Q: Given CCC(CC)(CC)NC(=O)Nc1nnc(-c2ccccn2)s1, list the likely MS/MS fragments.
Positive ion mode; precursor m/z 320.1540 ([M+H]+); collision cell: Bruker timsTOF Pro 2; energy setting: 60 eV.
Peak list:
[105.045, 1.000], [78.034, 0.431] "C5H4N+", [179.039, 0.360] "C7H7N4S+", [75.001, 0.176]
[137.017, 0.144], [124.022, 0.105], [122.006, 0.066], [104.037, 0.038]
[162.015, 0.036], [145.052, 0.022]
